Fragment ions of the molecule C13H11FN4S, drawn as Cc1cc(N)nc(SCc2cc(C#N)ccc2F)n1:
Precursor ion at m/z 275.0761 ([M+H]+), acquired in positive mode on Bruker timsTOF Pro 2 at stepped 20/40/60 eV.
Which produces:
83.061 561
97.064 107
107.029 226 (C7H4F+)
108.025 27
134.040 509 (C8H5FN+)
141.036 743 (C5H7N3S+)
143.032 40 (C7H8FS+)
255.070 25 (C13H11N4S+)
275.077 999 (C13H12FN4S+)
Collision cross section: 164.5
